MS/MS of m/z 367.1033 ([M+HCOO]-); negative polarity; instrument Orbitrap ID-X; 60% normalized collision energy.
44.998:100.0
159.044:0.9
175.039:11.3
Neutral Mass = 322.1053
Formula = C16H18O7
Fragments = 44.998 CHO2-
Groups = alcohol, glycoside, benzene ring
Smiles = Cc1cc(=O)oc2cc(OC3OC(C)C(O)C(O)C3O)ccc12
Name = 4-Methylumbelliferyl-alpha-L-rhamnopyranoside
